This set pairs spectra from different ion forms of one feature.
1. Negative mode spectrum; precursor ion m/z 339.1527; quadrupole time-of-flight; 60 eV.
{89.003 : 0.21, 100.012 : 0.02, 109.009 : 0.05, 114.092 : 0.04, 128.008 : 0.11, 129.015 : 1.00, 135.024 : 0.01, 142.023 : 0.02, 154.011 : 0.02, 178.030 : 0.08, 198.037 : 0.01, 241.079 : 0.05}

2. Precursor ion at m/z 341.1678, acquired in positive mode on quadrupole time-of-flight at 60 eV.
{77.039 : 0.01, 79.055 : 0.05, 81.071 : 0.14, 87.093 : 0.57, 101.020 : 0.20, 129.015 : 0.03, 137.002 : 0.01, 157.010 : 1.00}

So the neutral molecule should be 340.1600 from 339.1527 as [M-H]-; 340.1605 from 341.1678 as [M+H]+.
formula: C17H22F2N2O3
fragments: from the [M-H]- precursor, 129.015 C6H3F2O-, 128.008 C6H2F2O-, 114.092 C6H12NO-, 109.009 C6H2FO-, 89.003 C6HO-
smiles: CC(C)CCC(=O)N1CCN(C(=O)c2c(O)cc(F)cc2F)CC1
